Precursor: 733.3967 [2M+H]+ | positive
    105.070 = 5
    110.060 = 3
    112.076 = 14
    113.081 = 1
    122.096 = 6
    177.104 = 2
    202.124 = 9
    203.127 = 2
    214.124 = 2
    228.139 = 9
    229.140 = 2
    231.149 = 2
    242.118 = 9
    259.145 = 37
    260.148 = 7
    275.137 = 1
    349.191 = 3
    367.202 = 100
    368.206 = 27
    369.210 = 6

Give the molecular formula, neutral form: C22H26N2O3. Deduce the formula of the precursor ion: C44H53N4O6+. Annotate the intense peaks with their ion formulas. 367.202 C22H27N2O3+, 259.145 C15H19N2O2+, 112.076 C6H10NO+. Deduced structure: O=C(NCc1cccc(COCc2ccccc2)c1)C1CC2OCCC2N1. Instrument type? Bruker timsTOF Pro 2. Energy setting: 40 eV. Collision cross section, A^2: 258.8.
